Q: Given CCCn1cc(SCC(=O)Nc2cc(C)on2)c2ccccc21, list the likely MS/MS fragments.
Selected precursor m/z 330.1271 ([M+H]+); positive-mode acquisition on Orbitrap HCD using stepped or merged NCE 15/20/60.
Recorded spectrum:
strong (>30%): 148.021 [C8H6NS+] 171.022 [C6H7N2O2S+] 232.079 [C13H14NOS+]
medium (5-30%): 43.018 [C2H3O+] 44.979 [CHS+] 84.044 [C4H6NO+] 99.055 [C4H7N2O+] 103.021 129.011 [C4H5N2OS+] 130.065 [C9H8N+] 162.037 [C9H8NS+] 190.068 [C11H12NS+]
weak (<5%): 87.985 [C2H2NOS+] 159.104 [C11H13N+] 312.117 [C17H18N3OS+]
